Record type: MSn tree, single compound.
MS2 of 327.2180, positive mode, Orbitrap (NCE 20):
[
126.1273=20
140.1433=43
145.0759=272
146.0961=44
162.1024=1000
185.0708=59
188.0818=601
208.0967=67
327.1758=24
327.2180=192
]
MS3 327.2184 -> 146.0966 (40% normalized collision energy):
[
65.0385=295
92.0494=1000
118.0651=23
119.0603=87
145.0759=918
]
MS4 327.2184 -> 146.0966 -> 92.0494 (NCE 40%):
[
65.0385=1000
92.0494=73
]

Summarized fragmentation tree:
C19H27N4O+ -(C9H15N3O)-> C10H12N+ -(C4H6)-> C6H6N+
Adduct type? [M+H]+. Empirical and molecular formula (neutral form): C19H26N4O. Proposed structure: CC(NC(=O)NC1CCC2CCCC2C1)c1nc2ccccc2[nH]1.
